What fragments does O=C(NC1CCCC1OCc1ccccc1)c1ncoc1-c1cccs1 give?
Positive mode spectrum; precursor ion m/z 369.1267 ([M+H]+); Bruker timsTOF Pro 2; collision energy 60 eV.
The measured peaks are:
91.055 100
122.007 43
109.011 14
150.002 12
177.996 11
110.991 8
94.996 7
213.038 6
185.042 4
65.039 4
184.035 4
222.037 3
201.037 3
141.071 3
223.045 3
124.002 3
Collision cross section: 181.7
